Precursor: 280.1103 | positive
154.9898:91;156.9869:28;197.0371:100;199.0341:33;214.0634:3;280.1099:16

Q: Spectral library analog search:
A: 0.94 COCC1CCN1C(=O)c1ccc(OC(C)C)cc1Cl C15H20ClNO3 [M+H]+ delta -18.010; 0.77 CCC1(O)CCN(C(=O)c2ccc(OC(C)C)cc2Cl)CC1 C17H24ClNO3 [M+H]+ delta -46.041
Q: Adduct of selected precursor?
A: [M+H-H2O]+
Q: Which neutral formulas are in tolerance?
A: C14H12FN7 (-0.8 ppm), C15H20ClNO3 (+1.4 ppm), C13H19N3O3S (-3.8 ppm), C9H21ClN5O2P (+4.9 ppm), C21H15NO (-6.0 ppm); 32 CHNOPSFCl formulas within 10 ppm
Q: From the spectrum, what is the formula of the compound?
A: C15H20ClNO3
Q: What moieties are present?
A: amide, alcohol, benzene ring, aryl chloride
Q: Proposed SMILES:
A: CC(C)Oc1ccc(C(=O)NC2CC(C)(O)C2)c(Cl)c1
Q: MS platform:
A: Bruker timsTOF Pro 2
Q: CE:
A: 20 eV
Q: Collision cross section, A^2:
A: 167.4
